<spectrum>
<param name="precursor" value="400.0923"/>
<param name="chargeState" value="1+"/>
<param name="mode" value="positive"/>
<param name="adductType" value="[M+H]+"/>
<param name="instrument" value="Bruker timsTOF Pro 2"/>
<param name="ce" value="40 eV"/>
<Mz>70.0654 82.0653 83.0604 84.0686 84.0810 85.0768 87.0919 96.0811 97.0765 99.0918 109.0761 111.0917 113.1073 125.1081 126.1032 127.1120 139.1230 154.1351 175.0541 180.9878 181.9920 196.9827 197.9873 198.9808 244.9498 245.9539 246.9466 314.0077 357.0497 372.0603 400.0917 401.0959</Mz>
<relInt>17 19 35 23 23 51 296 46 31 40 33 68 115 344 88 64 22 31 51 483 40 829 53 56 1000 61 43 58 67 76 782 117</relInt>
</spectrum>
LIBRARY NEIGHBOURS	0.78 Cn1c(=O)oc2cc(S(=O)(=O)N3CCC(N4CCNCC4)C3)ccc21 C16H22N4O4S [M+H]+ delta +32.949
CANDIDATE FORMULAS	C10H20Cl2N9O2P (-1.1 ppm), C17H22ClN3O2S2 (+2.1 ppm), C16H22N3O3PS2 (+2.5 ppm), C12H22ClF3NO6P (+6.2 ppm), C13H18N7O4PS (-7.1 ppm); 197 CHNOPSFCl formulas within 10 ppm
FORMULA	C17H22ClN3O2S2
FRAGMENTS	372.0603 C15H19ClN3O2S2+; 244.9498 C9H6ClO2S2+; 180.9878 C9H6ClS+; 126.1032 C6H12N3+; 125.1081 C7H13N2+; 113.1073 C6H13N2+; 111.0917 C6H11N2+; 87.0919 C4H11N2+
NEUTRAL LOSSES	C2H4 (ethylene) to 372.0603
SMILES	N1CCN(C2CCN(S(=O)(=O)c3c(C)sc4ccc(Cl)cc34)C2)CC1
